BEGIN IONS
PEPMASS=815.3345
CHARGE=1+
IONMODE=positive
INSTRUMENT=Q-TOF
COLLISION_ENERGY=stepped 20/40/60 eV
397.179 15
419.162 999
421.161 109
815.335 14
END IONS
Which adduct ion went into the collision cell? [2M+Na]+. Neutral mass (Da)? 396.1719. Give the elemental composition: C19H28N2O5S. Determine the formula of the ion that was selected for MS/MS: C38H56N4NaO10S2+.
